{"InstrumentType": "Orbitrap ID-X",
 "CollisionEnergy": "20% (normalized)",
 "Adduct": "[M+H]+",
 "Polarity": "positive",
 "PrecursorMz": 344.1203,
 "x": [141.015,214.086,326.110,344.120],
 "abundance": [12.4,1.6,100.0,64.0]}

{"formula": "C18H15F2N3O2", "fragments": "326.110 C18H14F2N3O+, 141.015 C7H3F2O+", "groups": "amide; benzene ring; pyrazole; aryl fluoride", "smiles": "Cc1c(NC(=O)c2cc(F)cc(F)c2)c(=O)n(-c2ccccc2)n1C"}
